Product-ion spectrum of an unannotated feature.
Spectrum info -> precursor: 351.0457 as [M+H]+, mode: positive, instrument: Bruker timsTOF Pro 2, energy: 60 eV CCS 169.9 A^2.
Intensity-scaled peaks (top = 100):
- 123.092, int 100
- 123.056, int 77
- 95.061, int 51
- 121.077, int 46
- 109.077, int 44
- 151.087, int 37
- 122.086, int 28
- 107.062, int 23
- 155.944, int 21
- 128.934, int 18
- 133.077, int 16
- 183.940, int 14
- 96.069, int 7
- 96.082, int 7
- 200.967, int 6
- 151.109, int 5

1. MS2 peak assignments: 123.092 C7H11N2+, 123.056 C6H7N2O+, 95.061 C5H7N2+
2. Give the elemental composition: C14H15BrN4O2
3. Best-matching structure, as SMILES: Cc1c[nH]c(C2(NC(=O)c3ccncc3Br)CCOC2)n1
